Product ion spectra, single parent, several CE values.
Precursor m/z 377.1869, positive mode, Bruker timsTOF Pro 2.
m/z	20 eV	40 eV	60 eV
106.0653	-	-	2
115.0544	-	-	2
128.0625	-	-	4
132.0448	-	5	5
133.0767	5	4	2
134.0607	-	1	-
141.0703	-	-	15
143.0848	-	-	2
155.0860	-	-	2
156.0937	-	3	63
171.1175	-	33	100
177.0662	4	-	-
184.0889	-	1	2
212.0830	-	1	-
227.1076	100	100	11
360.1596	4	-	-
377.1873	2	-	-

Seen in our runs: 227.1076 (C15H15O2+) tops the low-energy scan, 171.1175 (C13H15+) tops the high-energy scan.
Q: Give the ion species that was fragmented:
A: [M+H]+
Q: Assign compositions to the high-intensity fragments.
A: 227.1076 C15H15O2+; 171.1175 C13H15+; 156.0937 C12H12+
Q: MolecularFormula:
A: C23H24N2O3
Q: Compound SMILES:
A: CC(C)(C)c1ccc(-c2ccc(C(=O)Nc3ccccc3CC(N)=O)o2)cc1
